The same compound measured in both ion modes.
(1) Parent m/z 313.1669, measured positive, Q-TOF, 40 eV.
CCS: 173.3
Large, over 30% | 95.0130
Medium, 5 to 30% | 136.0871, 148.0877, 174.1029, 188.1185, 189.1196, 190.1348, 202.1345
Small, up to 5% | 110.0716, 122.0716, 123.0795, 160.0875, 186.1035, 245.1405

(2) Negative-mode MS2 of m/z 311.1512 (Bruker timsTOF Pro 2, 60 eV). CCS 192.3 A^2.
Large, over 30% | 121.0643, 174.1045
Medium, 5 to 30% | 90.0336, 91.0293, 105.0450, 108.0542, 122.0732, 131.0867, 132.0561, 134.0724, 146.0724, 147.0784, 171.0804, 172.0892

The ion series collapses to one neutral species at 312.1596 from 313.1669 as [M+H]+; 312.1585 from 311.1512 as [M-H]-.
{"formula": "C17H20N4O2", "fragments": "from the [M-H]- precursor, 174.1045 C10H12N3-; 172.0892 C10H10N3-; 134.0724 C7H8N3-; 122.0732 C6H8N3-; 121.0643 C8H9O-", "name": "3-cyclopropyl-5-[(3R,4R)-4-cyclopropyl-1-(furan-2-carbonyl)pyrrolidin-3-yl]-1H-1,2,4-triazole", "smiles": "O=C(c1ccco1)N1CC(c2nc(C3CC3)n[nH]2)C(C2CC2)C1"}
